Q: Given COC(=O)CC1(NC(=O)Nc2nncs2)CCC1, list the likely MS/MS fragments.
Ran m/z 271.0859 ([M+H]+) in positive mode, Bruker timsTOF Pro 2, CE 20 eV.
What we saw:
144.1023 (100), 127.9918 (42), 127.0755 (65), 102.0128 (74), 95.0498 (2), 85.0656 (19)
Collision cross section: 227.9
